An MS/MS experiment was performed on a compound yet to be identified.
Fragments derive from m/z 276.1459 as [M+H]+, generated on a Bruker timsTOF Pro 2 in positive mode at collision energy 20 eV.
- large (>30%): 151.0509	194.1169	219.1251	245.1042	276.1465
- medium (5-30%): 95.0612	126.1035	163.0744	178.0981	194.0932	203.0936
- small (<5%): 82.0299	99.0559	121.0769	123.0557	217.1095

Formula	C13H17N5O2
Smiles	CN1C(=O)CC(NCc2ccno2)C1c1ccnn1C
